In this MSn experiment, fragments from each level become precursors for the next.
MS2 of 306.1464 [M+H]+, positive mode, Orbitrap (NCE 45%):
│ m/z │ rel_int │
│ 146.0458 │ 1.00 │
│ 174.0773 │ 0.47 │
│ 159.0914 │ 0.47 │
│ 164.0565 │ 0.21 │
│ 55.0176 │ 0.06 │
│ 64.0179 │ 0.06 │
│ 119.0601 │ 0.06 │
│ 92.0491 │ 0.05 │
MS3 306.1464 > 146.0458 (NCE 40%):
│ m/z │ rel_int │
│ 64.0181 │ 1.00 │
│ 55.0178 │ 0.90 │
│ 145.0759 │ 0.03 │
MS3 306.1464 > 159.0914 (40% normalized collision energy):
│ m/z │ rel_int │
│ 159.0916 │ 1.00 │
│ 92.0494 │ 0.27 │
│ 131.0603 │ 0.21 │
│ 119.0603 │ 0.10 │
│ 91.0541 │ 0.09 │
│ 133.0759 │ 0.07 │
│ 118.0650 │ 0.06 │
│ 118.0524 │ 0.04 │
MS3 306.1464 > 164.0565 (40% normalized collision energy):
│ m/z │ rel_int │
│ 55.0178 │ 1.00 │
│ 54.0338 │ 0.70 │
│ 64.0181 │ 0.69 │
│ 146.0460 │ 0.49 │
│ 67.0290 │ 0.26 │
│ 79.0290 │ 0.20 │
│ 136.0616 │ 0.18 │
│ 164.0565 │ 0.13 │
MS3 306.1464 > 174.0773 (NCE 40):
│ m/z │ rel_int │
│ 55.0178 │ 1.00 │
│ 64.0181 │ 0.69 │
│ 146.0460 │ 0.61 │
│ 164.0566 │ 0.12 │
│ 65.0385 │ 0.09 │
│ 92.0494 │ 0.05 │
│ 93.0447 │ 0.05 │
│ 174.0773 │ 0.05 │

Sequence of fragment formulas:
C16H16N7+ -(C10H12N2)-> C6H4N5+
C16H16N7+ -(C6H5N5)-> C10H11N2+
C16H16N7+ -(C8H8N2)-> C8H8N5+
Formula	C16H15N7
Smiles	Cc1nc2ccccc2n1C1CN(c2ccc3nncn3n2)C1
